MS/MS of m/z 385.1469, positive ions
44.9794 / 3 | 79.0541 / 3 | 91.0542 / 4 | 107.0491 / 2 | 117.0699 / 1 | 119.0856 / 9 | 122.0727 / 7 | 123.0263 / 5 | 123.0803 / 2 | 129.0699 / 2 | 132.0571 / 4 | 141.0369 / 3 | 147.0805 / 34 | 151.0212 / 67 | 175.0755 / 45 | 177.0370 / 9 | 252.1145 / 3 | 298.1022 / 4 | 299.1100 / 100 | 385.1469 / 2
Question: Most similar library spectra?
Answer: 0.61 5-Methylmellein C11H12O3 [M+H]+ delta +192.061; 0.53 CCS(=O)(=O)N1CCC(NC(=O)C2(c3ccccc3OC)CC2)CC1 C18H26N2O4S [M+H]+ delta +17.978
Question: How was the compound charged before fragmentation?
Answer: [M+H]+
Question: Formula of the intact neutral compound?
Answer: C22H24O4S
Question: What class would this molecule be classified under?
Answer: Linear 1,3-diarylpropanoids / Chalcones and dihydrochalcones
Question: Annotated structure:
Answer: CSc1ccc(C(=O)C=Cc2cc(C)c(OC(C)(C)C(=O)O)c(C)c2)cc1
Question: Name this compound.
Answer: Elafibranor
Question: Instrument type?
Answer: Orbitrap ID-X
Question: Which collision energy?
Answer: merged NCE 20/30/60
